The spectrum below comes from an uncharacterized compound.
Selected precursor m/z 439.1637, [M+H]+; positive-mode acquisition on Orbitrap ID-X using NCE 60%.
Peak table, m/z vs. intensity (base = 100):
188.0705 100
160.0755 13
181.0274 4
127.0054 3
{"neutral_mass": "438.1571", "precursor_ion": "C22H24ClN6O2+", "fragments": "188.0705 C11H10NO2+; 181.0274 C7H6ClN4+; 160.0755 C10H10NO+", "formula": "C22H23ClN6O2", "name": "N-(1-{6-CHLORO-[1,2,4]TRIAZOLO[4,3-A]PYRIDIN-3-YL}PIPERIDIN-4-YL)-4-(2-OXOPYRROLIDIN-1-YL)BENZAMIDE", "smiles": "O=C(NC1CCN(c2nnc3ccc(Cl)cn23)CC1)c1ccc(N2CCCC2=O)cc1"}
